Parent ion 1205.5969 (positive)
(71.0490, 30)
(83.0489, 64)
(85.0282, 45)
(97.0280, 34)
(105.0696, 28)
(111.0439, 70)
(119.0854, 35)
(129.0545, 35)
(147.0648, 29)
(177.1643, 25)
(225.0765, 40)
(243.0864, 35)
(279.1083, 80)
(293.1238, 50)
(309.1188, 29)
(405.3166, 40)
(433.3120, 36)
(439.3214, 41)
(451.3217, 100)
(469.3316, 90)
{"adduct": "[M+H-H2O]+", "formula": "C58H94O27", "class": "Terpene glycosides", "np_class": "Terpenoids; Triterpenoids", "groups": "ester, alcohol, glycoside", "smiles": "CC1(CO)C(OC2OC(CO)C(O)C(O)C2O)C(O)CC2(C)C1C(O)CC1(C)C2CC=C2C3CC(C)(C)CCC3(C(=O)OC3OCC(O)C(O)C3OC3OC(C)C(OC4OCC(O)C(OC5OC(C)C(O)C(O)C5O)C4O)C(O)C3O)CCC21C", "name": "Mi-saponin A", "reported_from": "Madhuca longifolia, Mimusops elengi, Argania spinosa, among others", "instrument": "Orbitrap ID-X", "collision_energy": "NCE 15/20/60 merged"}
